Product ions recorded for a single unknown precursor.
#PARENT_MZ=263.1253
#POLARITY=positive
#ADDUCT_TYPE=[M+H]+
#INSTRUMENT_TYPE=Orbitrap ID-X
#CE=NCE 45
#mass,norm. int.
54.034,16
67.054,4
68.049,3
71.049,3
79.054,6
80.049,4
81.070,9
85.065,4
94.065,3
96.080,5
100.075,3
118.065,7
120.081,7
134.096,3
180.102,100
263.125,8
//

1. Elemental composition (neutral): C11H14N6O2
2. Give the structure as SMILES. O=C(O)CC1CCCN(c2ccc3nnnn3n2)C1
